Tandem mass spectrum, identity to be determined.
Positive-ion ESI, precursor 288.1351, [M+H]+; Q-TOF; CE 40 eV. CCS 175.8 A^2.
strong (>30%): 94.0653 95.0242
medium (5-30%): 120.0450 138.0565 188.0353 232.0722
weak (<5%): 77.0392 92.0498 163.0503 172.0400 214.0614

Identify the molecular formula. C15H17N3O3. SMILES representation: CC(C)(C)n1cc(C(=O)Nc2ccc(C(=O)O)cc2)cn1.
